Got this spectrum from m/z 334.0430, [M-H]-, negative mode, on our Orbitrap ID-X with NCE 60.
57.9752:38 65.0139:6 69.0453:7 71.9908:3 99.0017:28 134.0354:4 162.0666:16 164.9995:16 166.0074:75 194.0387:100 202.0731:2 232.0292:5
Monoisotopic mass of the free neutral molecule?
335.0511
Best-fit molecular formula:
C13H13N5O2S2
Product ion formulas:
194.0387 C8H8N3OS-; 166.0074 C6H4N3OS-; 162.0666 C8H8N3O-; 99.0017 C3H3N2S-; 57.9752 CNS-
Putative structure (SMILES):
c1ccoc1-c1nnc(SCC(=O)Nc2nccs2)n1CC
